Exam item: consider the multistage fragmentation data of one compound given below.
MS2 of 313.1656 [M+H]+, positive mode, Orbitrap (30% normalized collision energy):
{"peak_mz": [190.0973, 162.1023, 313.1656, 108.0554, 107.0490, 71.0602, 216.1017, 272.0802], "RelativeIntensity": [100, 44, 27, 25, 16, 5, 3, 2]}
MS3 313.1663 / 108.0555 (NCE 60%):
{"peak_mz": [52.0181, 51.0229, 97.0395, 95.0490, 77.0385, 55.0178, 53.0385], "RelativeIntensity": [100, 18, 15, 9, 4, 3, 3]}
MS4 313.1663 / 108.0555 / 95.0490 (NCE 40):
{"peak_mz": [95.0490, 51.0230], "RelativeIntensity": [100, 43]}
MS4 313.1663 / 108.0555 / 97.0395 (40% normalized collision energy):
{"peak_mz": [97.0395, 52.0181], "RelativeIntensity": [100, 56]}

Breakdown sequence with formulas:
C17H21N4O2+, minus C12H15NO2 gives C5H6N3+
What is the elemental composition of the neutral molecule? C17H20N4O2
Putative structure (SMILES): O=C(NCc1cccc(O)c1)C1CCN(c2cnccn2)CC1
